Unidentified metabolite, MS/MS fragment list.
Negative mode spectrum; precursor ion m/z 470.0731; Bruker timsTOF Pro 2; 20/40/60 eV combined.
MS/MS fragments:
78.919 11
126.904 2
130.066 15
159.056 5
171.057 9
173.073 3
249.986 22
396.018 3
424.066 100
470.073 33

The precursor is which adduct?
[M+HCOO]-
Exact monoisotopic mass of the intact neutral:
425.0739
Can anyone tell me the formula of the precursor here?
C22H21BrN3O4-
Assign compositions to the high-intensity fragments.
424.066 C21H19BrN3O2-; 249.986 C11H9BrNO-; 173.073 C10H9N2O-; 171.057 C10H7N2O-; 159.056 C9H7N2O-; 130.066 C9H8N-; 78.919 Br-
Calculated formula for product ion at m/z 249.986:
C11H9BrNO-
Which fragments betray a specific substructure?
78.919 = bromide
What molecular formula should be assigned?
C21H20BrN3O2
Annotated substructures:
amide, benzene ring, indole, pyrrolidine, aryl bromide
2D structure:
NC(=O)c1cn(CC(=O)N2CCCC2c2cccc(Br)c2)c2ccccc12
